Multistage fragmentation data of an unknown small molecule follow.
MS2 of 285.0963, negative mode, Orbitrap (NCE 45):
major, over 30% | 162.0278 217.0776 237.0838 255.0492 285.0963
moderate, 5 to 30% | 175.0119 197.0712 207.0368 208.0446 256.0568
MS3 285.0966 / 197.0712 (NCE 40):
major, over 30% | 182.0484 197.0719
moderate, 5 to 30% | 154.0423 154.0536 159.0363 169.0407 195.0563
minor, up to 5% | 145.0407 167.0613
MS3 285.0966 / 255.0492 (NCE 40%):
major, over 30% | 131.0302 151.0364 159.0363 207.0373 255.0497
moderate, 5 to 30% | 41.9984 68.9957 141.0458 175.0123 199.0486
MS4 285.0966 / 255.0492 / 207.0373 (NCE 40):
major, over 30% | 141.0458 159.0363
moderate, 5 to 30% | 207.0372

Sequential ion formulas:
C12H12F3N4O-, minus C2H6 gives C10H6F3N4O-, minus FHN2 gives C10H5F2N2O-
Which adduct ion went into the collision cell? [M-H]-. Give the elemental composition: C12H13F3N4O. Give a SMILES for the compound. CCC(C)C1=NN(c2ccc(C(F)(F)F)nn2)C(=O)C1.
